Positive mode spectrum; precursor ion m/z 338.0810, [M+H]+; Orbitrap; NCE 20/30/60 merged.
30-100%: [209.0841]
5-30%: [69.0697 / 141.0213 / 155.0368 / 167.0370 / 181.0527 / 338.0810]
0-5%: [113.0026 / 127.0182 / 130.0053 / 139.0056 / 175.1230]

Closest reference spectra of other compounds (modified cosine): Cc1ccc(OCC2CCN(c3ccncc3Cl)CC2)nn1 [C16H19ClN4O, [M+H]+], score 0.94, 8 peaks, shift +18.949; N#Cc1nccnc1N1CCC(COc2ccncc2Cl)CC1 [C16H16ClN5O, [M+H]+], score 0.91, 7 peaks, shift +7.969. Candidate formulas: C9H18F3N3O3S2 (-1.3 ppm), C8H13F5N5O2P (+3.0 ppm), C16H17Cl2N3O (-3.4 ppm), C9H22Cl2N3O4P (+3.6 ppm), C11H14ClF2N5O3 (-4.7 ppm); 49 CHNOPSFCl formulas within 5 ppm. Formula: C16H17Cl2N3O. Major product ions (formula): 209.0841 C11H14ClN2+, 155.0368 C7H8ClN2+, 141.0213 C6H6ClN2+. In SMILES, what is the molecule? Clc1cnccc1OCC1CCN(c2ccncc2Cl)CC1.
